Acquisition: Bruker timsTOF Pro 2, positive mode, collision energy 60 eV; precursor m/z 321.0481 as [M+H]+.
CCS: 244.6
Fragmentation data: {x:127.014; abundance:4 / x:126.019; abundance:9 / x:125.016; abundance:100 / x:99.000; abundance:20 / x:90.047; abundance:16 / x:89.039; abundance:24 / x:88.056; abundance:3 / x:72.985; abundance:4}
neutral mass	320.0398
precursor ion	C12H15ClFN2O3S+
diagnostic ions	125.016 = chlorobenzyl
formula	C12H14ClFN2O3S
rdbe	6
smiles	Cc1c(Cl)cccc1S(=O)(=O)N1CC(F)CC1C(N)=O
